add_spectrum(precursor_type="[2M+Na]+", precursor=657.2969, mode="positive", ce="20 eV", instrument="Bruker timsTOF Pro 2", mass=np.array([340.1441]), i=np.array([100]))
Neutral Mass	317.1540
Formula	C17H20FN3O2
